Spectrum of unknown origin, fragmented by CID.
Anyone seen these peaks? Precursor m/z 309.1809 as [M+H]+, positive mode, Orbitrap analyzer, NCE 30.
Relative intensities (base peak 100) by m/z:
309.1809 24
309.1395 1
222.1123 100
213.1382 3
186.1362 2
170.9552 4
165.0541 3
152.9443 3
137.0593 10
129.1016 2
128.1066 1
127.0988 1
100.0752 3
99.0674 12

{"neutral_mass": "308.1736", "fragments": "222.1123 C12H16NO3+; 213.1382 C14H17N2+; 137.0593 C8H9O2+; 99.0674 C5H9NO+", "neutral_losses": "C4H9NO (morpholine) to 222.1123", "formula": "C16H24N2O4", "smiles": "N(CCCN1CCOCC1)C(=O)COc1ccc(OC)cc1", "name": "2-(4-methoxyphenoxy)-N-(3-morpholin-4-ylpropyl)acetamide"}
